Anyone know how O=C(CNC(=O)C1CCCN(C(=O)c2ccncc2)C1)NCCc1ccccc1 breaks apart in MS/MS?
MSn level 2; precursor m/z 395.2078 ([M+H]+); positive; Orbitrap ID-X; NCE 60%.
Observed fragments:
W ≤ 5 %: 51.0227 / 96.0440 / 131.0600 / 246.1234
M 5–30 %: 78.0334 / 105.0695 / 189.1019 / 217.0970
S > 30 %: 106.0283
